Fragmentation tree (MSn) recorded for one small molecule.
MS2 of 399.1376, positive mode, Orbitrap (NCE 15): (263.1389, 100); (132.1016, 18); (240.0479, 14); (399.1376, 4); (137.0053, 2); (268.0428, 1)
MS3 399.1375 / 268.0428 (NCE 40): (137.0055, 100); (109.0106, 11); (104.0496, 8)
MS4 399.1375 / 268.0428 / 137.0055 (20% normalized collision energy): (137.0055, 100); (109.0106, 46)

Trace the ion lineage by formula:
C21H23N2O4S+, minus C6H13NO2 gives C15H10NO2S+
{"adduct": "[M+H]+", "formula": "C21H22N2O4S", "smiles": "N1(C(=O)C(c2ccccc2)n2sc3ccccc3c2=O)CC(CO)C(CO)C1"}
